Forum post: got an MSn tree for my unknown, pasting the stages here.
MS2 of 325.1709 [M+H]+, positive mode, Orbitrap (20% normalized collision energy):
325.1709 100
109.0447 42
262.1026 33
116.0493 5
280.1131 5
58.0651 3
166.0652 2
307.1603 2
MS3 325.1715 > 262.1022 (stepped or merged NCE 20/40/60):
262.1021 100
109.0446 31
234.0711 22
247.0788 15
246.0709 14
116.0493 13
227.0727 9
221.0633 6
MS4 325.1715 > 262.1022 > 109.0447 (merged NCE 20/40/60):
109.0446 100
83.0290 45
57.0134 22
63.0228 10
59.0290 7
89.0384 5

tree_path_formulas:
C20H22FN2O+ -(C2H9NO)-> C18H13FN+ -(C11H7N)-> C7H6F+
Formula: C20H21FN2O
Class: Benzenoids > Benzene and substituted derivatives > Phenylbutylamines
Smiles: CN(C)CCCC1(c2ccc(F)cc2)OCc2cc(C#N)ccc21
Name: Escitalopram
